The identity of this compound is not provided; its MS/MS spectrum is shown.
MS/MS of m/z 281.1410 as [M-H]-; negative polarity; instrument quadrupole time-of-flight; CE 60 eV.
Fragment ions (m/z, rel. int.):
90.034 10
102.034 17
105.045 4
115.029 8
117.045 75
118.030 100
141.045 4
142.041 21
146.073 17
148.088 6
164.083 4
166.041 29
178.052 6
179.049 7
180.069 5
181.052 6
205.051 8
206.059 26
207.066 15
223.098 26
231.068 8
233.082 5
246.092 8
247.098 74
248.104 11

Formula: C16H18N4O
Smiles: CC(=O)Nc1cc(C(C)(C)C)nn1-c1ccc(C#N)cc1
